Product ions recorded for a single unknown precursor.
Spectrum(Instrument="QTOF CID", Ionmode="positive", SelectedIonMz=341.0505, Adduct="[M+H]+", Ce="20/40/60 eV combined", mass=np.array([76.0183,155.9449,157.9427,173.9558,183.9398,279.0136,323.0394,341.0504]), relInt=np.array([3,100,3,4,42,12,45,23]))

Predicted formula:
C14H17BrN2O3
Deduced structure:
O=C(O)CCC1CCCN(C(=O)c2ccc(Br)cn2)C1
